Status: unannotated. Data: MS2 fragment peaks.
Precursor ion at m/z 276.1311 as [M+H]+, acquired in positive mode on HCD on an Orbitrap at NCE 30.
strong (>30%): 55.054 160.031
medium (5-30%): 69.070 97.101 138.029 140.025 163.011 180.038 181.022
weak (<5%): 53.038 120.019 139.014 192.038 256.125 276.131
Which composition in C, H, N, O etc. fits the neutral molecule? C12H16F3N3O
2D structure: CC(C)C1CC(NC(=O)c2[nH]ncc2C(F)(F)F)C1
